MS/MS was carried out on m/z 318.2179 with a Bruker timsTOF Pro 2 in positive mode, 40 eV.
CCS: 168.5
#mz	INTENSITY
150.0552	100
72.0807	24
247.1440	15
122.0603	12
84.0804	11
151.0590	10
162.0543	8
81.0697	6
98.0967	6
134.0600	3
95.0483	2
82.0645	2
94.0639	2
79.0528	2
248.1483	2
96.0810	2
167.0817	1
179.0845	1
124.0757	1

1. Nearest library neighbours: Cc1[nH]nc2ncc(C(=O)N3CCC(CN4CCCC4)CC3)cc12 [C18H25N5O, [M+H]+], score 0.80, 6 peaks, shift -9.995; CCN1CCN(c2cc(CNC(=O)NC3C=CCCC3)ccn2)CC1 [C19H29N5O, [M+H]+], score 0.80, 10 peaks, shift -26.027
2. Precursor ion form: [M+H]+
3. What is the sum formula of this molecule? C18H27N3O2
4. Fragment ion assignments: 247.1440 C14H19N2O2+; 162.0543 C9H8NO2+; 150.0552 C8H8NO2+; 122.0603 C7H8NO+; 98.0967 C6H12N+; 84.0804 C5H10N+; 81.0697 C6H9+; 72.0807 C4H10N+
5. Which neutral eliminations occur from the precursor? C4H9N (pyrrolidine) to 247.1440
6. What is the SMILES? COc1cc(CC(=O)N2CCC(C)(N3CCCC3)CC2)ccn1
7. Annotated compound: 2-(2-methoxypyridin-4-yl)-1-[4-methyl-4-(pyrrolidin-1-yl)piperidin-1-yl]ethan-1-one
